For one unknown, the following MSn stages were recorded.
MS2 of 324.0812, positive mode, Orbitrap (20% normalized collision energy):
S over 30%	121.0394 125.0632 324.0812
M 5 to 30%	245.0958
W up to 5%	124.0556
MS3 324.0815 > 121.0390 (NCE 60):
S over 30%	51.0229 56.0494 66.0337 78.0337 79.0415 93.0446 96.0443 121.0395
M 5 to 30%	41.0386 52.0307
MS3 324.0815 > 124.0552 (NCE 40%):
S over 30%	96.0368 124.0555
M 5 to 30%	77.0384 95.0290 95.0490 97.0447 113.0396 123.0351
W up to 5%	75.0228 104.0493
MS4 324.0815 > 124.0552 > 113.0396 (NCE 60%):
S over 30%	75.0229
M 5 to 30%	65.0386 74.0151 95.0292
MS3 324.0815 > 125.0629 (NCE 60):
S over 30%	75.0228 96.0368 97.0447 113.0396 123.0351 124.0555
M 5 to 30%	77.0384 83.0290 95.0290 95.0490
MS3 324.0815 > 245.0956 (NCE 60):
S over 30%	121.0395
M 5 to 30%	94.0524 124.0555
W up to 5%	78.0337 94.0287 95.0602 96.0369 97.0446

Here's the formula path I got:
C14H15FN3O3S+ -(C8H10FNO2S)-> C6H5N2O+
C14H15FN3O3S+ -(C7H8N2O3S)-> C7H7FN+
C14H15FN3O3S+ -(CH3O2S)-> C13H12FN3O+
Adduct	[M+H]+
Formula	C14H14FN3O3S
Smiles	CS(=O)(=O)N(CC(=O)Nc1cccnc1)c1cccc(F)c1
